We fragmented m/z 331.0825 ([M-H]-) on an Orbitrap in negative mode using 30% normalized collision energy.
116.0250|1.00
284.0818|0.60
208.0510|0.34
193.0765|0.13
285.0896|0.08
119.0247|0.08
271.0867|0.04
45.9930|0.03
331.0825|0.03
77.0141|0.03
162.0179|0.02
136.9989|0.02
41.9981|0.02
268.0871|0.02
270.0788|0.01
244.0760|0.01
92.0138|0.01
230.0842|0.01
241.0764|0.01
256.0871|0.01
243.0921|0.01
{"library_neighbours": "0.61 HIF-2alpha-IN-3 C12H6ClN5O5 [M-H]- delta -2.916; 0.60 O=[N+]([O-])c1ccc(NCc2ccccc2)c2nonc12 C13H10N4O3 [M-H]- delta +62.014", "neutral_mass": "332.0909", "candidate_formulas": "C14H16F3N2O2P (-1.1 ppm), C10H22ClN2O6P (-1.9 ppm), C10H13F5N4O3 (-3.0 ppm), C18H12N4O3 (-3.5 ppm), C17H20Cl2F2 (-3.7 ppm); 42 CHNOPSFCl formulas within 5 ppm", "formula": "C18H12N4O3", "smiles": "O=[N+]([O-])c1ccc(Nc2ccccc2-c2ccccc2)c2nonc12", "name": "10074-G5"}
